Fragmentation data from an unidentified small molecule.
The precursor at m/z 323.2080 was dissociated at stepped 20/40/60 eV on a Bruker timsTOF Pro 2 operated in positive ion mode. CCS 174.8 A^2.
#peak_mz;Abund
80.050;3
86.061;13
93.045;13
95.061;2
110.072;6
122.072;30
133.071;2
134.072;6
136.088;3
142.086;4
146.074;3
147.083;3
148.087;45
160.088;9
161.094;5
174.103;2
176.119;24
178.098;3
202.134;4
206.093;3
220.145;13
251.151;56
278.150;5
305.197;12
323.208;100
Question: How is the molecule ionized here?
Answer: [M+H]+
Question: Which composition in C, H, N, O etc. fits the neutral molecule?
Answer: C16H26N4O3
Question: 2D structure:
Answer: Cc1ccnc(N2CC(COCC(=O)N(C)C)OC(C)(C)C2)n1
